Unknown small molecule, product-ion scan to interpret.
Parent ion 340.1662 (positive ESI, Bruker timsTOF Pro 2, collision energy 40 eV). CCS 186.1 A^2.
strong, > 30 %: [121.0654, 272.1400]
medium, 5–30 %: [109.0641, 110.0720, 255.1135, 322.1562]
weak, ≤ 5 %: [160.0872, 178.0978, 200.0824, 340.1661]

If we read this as [M+H]+, the neutral should be 340.1662 - 1.0073 = 339.1589 Da.
Mass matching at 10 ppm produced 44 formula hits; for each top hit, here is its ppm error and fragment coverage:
C12H21N9OS -0.2 ppm, 100%
C19H21N3O3 +1.9 ppm, 100%
C17H26NO4P -3.0 ppm, 100%
C18H26ClNO3 -3.5 ppm, 100%
C13H22N7O2P +4.9 ppm, 100%
Tied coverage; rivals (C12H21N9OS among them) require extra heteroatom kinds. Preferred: C19H21N3O3, +1.9 ppm, RDBE 11.
Explained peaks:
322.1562 C19H20N3O2+, loss of water (H2O)
272.1400 C15H18N3O2+, loss of C4H4O
255.1135 C15H15N2O2+, loss of C4H7NO
160.0872 C9H10N3+, loss of C10H12O3
121.0654 C8H9O+, loss of C11H13N3O2; methoxybenzyl
110.0720 C5H8N3+, loss of C14H14O3
109.0641 C7H9O+, loss of C12H13N3O2
Substructures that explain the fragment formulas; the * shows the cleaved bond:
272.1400 *Nc1ccc(NC(=O)CCc2ccc(OC)cc2)cn1
255.1135 *c1ccc(NC(=O)CCc2ccc(OC)cc2)cn1
121.0654 *Cc1ccc(OC)cc1
110.0720 *Nc1ccc(N*)nc1
Our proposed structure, C1CC1C(=O)Nc1ccc(NC(=O)CCc2ccc(OC)cc2)cn1, matches the formula C19H21N3O3.
Closely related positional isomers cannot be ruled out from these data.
